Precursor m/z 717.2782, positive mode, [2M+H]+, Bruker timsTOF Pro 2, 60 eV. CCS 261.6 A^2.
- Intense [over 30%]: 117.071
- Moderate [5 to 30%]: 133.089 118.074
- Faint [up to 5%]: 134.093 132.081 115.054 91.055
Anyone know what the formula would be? C19H22N2O3S
For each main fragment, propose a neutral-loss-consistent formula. 133.089 C9H11N+; 117.071 C9H9+
Give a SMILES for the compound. c1cc(C)cc2c1S(=O)(=O)C(C(=O)NCc1ccc(C(C)N)cc1)C2
